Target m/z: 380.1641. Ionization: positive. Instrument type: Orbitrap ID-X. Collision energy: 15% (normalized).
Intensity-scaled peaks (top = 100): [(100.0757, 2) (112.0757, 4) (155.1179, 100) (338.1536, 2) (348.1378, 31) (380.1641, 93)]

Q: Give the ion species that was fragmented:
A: [M+H]+
Q: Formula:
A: C18H25N3O4S
Q: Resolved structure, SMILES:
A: COC(=O)c1c(NC(=O)CN2CCCN(C(C)=O)CC2)sc2c1CCC2
